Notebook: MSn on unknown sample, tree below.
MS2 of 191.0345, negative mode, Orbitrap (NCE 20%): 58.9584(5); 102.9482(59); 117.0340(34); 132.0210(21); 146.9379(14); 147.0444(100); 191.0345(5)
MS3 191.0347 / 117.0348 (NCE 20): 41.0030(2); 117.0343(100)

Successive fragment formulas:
C10H7O4-, minus C2H2O3 gives C8H5O-
1. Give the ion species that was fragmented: [M-H]-
2. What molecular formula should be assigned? C10H8O4
3. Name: 3-methoxy-1-benzofuran-2-carboxylic acid
4. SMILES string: COc1c(C(=O)O)oc2ccccc12
